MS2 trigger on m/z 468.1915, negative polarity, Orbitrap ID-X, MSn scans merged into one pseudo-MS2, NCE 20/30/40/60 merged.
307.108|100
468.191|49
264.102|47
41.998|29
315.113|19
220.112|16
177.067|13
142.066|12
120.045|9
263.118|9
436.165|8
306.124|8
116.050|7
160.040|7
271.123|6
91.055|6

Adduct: [M-H]-. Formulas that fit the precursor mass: C21H24FN9O3 (+0.3 ppm), C17H28F4N7O2P (+2.0 ppm), C24H23N9O2 (+2.8 ppm), C28H27N3O4 (-2.9 ppm); 99 CHNOPSFCl formulas within 5 ppm. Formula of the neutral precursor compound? C28H27N3O4. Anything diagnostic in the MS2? 41.998 = cyanate. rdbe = 17. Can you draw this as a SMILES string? c1ccccc1CC(NC(=O)C(Cc1c[nH]c2ccccc12)NC(=O)c1ccccc1)C(=O)OC.
